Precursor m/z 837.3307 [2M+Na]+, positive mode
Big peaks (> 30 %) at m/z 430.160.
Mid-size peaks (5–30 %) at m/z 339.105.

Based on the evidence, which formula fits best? C20H21N7O3
Looking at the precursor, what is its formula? C40H42N14NaO6+
MS2 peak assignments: 430.160 C20H21N7NaO3+
Instrument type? Bruker timsTOF Pro 2
Energy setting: 60 eV
Collision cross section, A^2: 268.8
